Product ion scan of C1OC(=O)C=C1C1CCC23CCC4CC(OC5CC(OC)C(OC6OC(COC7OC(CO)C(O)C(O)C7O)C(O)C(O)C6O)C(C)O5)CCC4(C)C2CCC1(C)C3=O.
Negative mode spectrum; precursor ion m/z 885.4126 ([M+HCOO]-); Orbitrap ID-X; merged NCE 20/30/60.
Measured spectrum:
(101.024,100.0) [C4H5O3-],(161.045,96.6) [C6H9O5-],(71.013,88.7) [C3H3O2-],(113.024,61.9) [C5H5O3-],(85.029,42.2) [C4H5O2-],(89.024,38.0) [C3H5O3-],(59.013,35.6) [C2H3O2-],(119.035,29.8) [C4H7O4-],(73.029,26.4) [C3H5O2-],(159.029,20.7) [C6H7O5-],(323.097,18.7) [C12H19O10-],(125.024,18.1) [C6H5O3-]
